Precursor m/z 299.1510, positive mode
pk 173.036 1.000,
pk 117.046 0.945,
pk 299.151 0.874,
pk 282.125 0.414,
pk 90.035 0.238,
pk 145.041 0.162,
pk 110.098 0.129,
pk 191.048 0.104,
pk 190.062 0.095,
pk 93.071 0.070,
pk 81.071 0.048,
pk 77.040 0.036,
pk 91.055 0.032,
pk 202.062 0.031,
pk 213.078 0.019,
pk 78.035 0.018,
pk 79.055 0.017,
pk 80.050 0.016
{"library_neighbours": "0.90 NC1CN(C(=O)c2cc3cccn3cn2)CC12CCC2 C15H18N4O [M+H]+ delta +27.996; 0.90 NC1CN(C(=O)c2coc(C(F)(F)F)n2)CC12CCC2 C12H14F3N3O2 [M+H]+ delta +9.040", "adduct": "[M+H]+", "candidate_formulas": "C13H19FN4O3 (-1.3 ppm), C16H18N4O2 (+2.5 ppm), C14H23N2O3P (-3.0 ppm), C12H23FO7 (+3.2 ppm), C15H22O6 (+7.0 ppm); 29 CHNOPSFCl formulas within 10 ppm", "formula": "C16H18N4O2", "fragments": "282.125 C16H16N3O2+, 173.036 C9H5N2O2+, 145.041 C8H5N2O+, 117.046 C7H5N2+, 90.035 C6H4N+", "smiles": "NC1CN(C(=O)c2coc(-c3cccnc3)n2)CC12CCC2", "instrument": "Bruker timsTOF Pro 2", "collision_energy": "20/40/60 eV combined", "ccs": "172.1"}
